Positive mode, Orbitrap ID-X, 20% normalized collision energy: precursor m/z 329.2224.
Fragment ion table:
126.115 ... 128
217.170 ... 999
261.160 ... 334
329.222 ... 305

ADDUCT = [M+H]+
CANDIDATE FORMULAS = C20H28N2O2 (+0.1 ppm), C12H30ClFN6O (-0.7 ppm), C10H26F2N8O2 (+1.4 ppm), C15H29ClN6 (+2.7 ppm), C13H25FN8O (+4.8 ppm); 12 CHNOPSFCl formulas within 5 ppm
FORMULA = C20H28N2O2
PRECURSOR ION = C20H29N2O2+
FRAGMENTS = 261.160 C15H21N2O2+, 217.170 C14H21N2+, 126.115 C7H14N2+
NAME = cyclopentyl 2-benzyl-4-cyclopropylpiperazine-1-carboxylate
SMILES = O=C(OC1CCCC1)N1CCN(C2CC2)CC1Cc1ccccc1
